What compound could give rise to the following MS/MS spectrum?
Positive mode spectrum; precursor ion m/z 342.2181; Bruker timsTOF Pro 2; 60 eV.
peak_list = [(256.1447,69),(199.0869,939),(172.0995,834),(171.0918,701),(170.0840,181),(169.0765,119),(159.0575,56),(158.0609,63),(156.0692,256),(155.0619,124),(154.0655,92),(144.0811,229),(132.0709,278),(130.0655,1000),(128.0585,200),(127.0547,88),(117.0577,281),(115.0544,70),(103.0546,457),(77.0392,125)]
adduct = [M+H]+
formula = C20H27N3O2
smiles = Cc1cc(C)n(-c2ccc(C(=O)NCC3CC(C)OC(C)C3)cc2)n1
